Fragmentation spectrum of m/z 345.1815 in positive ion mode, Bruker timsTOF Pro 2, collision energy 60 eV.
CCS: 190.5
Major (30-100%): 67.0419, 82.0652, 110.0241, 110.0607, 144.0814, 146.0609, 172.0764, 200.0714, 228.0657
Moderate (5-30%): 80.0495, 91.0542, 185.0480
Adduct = [M+H]+
Formula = C19H24N2O4
Fragments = 228.0657 C13H10NO3+; 200.0714 C12H10NO2+; 172.0764 C11H10NO+; 146.0609 C9H8NO+; 82.0652 C5H8N+
Name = methyl 5-[1-(cyclopropylcarbamoyl)cyclobutaneamido]-2,3-dimethylbenzoate
Smiles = COC(=O)c1cc(NC(=O)C2(C(=O)NC3CC3)CCC2)cc(C)c1C
